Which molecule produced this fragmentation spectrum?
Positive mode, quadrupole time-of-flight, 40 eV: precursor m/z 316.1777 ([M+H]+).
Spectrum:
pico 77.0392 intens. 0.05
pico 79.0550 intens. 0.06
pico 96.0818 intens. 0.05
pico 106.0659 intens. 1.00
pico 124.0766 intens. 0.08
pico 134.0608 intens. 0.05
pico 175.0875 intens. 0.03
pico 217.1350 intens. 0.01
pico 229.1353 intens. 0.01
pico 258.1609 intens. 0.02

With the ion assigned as [M+H]+, the free molecule has mass 316.1777 - 1.0073 = 315.1704.
Got 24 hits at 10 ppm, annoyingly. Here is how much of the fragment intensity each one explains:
C13H22FN5O3 -0.8 ppm, 100%
C14H26N3O3P -2.4 ppm, 100%
C16H21N5O2 +2.9 ppm, 100%
Tied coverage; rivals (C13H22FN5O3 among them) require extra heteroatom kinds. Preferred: C16H21N5O2, +2.9 ppm, RDBE 9.
Peak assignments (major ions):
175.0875 C10H11N2O+, loss of C6H11N3O
134.0608 C8H8NO+, loss of C8H14N4O
124.0766 C7H10NO+, loss of C9H12N4O
106.0659 C7H8N+, loss of C9H14N4O2
96.0818 C6H10N+, loss of C10H12N4O2
79.0550 C6H7+, loss of C10H15N5O2
77.0392 C6H5+, loss of C10H17N5O2
Q: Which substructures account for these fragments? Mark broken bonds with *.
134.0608 *C(=O)c1cc(CC)ccn1
106.0659 *c1cc(CC)ccn1
With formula C16H21N5O2, the structure that explains the spectrum is CCc1ccnc(C(=O)N2CCCC(O)(Cn3ccnn3)C2)c1.
